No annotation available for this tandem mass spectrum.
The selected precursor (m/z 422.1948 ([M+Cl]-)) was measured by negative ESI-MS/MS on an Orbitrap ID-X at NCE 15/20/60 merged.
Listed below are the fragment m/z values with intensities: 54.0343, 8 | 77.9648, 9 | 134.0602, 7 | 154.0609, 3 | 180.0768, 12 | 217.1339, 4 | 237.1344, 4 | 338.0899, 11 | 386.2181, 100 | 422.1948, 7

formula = C20H29N5O3
smiles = COc1ccccc1N1CCN(CCCNc2cc(=O)n(C)c(=O)n2C)CC1
name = urapidil
